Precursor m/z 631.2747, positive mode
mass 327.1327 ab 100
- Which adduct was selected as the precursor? [2M+Na]+
- Anyone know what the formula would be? C16H20N2O4
- Note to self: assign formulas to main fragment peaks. 327.1327 C16H20N2NaO4+
- Instrument: Bruker timsTOF Pro 2
- Which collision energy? 20 eV
- CCS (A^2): 232.5
